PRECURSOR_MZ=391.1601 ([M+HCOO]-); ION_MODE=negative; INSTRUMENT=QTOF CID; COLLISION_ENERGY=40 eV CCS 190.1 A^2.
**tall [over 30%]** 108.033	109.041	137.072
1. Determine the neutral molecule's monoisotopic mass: 346.1617
2. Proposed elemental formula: C15H21F3N4O2
3. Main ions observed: 137.072 C7H9N2O-, 109.041 C5H5N2O-, 108.033 C5H4N2O-
4. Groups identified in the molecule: tertiary amine; urea; pyridine; pyrrolidine; trifluoromethyl
5. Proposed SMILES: O=C(NCC1CCN(CC(F)(F)F)C1)Nc1cccnc1OCC
